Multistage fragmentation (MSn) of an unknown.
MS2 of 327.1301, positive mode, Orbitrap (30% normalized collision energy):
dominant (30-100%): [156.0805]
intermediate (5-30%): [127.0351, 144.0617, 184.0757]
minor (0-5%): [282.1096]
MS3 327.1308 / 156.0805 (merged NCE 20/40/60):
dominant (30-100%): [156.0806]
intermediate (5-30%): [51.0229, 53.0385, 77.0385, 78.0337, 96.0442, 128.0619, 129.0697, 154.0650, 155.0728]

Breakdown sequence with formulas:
C19H17F2N2O+, minus C8H7F2NO gives C11H10N+
What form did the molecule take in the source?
[M+H]+
Molecular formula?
C19H16F2N2O
What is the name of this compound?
N-[(2,5-DIFLUOROPHENYL)METHYL]-2-(1-PHENYL-1H-PYRROL-2-YL)ACETAMIDE
Deduced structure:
O=C(Cc1cccn1-c1ccccc1)NCc1cc(F)ccc1F
